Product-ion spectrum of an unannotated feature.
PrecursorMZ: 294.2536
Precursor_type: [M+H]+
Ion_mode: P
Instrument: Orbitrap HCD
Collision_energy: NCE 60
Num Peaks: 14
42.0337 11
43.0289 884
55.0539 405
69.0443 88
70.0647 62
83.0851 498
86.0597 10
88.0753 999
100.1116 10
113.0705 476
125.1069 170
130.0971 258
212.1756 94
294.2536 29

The [M+H]+ assignment implies a neutral mass of 294.2536 - 1.0073 = 293.2463 Da.
5 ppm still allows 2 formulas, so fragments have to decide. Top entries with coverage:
C17H31N3O -1.3 ppm, 100%
C10H28FN9 +3.9 ppm, 47%
Under C17H31N3O, m/z 88.0753 reads as C4H10NO+; under C10H28FN9 it has no valid formula.
The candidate C17H31N3O wins on explained fragment intensity; error -1.3 ppm, RDBE 4.
Breaking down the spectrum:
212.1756 C11H22N3O+, loss of C6H10
130.0971 C5H12N3O+, loss of C12H20
125.1069 C7H13N2+, loss of C10H19NO
113.0705 C5H9N2O+, loss of C12H23N
88.0753 C4H10NO+, loss of C13H22N2
83.0851 C6H11+, loss of C11H21N3O
55.0539 C4H7+, loss of C13H25N3O
Putative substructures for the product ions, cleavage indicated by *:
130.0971 *N=C(N*)N1CCOCC1
113.0705 *N=C(*)N1CCOCC1
88.0753 *N1CCOCC1
Spectrum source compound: C1CCC(N=C(NC2CCCCC2)N2CCOCC2)CC1, C17H31N3O.
